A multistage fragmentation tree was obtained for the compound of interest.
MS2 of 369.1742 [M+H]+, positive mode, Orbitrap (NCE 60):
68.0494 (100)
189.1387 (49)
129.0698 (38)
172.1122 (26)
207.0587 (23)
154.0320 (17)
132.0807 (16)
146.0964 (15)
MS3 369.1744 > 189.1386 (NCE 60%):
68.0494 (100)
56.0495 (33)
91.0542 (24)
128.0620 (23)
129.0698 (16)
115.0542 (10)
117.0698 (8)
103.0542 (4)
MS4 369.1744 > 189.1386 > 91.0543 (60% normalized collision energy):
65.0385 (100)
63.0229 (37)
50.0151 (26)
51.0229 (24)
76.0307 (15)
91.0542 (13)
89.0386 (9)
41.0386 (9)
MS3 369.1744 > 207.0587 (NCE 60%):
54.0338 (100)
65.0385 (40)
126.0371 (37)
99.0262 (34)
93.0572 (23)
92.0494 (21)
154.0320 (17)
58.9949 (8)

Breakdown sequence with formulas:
C20H25N4OS+ -(C8H8N2OS)-> C12H17N2+ -(C5H10N2)-> C7H7+
C20H25N4OS+ -(C10H14N2)-> C10H11N2OS+
- Elemental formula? C20H24N4OS
- Structure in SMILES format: Cc1sc2nc(C(C)N3CC(N)C(c4ccccc4)C3)[nH]c(=O)c2c1C
